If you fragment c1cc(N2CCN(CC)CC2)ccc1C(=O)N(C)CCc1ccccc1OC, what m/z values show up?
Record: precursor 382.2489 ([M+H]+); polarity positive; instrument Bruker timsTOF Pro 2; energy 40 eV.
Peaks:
peak|mz|abundance|ion
1|105.034|5|C7H5O+
2|105.070|3|C8H9+
3|135.081|10|C9H11O+
4|146.061|6|C9H8NO+
5|217.134|100|C13H17N2O+
